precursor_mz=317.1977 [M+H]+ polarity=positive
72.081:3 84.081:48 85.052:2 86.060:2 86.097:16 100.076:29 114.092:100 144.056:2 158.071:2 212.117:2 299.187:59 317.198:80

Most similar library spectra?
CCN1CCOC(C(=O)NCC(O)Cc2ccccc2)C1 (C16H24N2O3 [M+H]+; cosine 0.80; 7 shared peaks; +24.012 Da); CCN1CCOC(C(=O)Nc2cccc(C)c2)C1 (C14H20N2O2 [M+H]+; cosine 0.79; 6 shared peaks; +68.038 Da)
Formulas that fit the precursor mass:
C17H24N4O2 (+1.6 ppm), C14H25FN4O3 (-2.0 ppm), C11H26F2N4O4 (-5.7 ppm), C10H21FN10O (+6.5 ppm), C12H22F2N8 (-9.9 ppm); 18 CHNOPSFCl formulas within 10 ppm
Give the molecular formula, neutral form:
C17H24N4O2
Any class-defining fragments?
100.076 = methylene-morpholinium
Functional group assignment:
amide; tertiary amine; aniline nitrogen; nitrile; benzene ring; morpholine
Molecular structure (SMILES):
CCCNc1ccc(C#N)cc1NC(=O)C1CN(CC)CCO1
Instrument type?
Bruker timsTOF Pro 2
Which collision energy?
20/40/60 eV combined
CCS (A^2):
191.1
